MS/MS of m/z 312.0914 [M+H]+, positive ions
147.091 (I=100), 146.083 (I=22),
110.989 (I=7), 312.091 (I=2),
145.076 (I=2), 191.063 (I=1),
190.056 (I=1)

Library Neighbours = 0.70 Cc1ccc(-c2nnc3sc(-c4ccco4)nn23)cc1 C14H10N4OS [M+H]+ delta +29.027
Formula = C15H13N5OS
Groups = aniline nitrogen; benzene ring; furan
Smiles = CN(C)c1ccc(-c2nnc3sc(-c4ccco4)nn23)cc1
Name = 4-[6-(furan-2-yl)[1,2,4]triazolo[3,4-b][1,3,4]thiadiazol-3-yl]-N,N-dimethylaniline
Instrument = Orbitrap ID-X
Collision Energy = NCE 45
